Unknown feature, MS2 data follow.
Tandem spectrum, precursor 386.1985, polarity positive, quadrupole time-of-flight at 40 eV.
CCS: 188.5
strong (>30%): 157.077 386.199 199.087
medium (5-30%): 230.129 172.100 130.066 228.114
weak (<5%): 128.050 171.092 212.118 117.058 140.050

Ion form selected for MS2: [M+H]+
What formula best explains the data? C23H23N5O
Compound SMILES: Cc1cc(C)n(-c2ccc(C(=O)N(C)Cc3cnn(-c4ccccc4)c3)cc2)n1
Exam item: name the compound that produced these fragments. 4-(3,5-dimethyl-1H-pyrazol-1-yl)-N-methyl-N-[(1-phenyl-1H-pyrazol-4-yl)methyl]benzamide
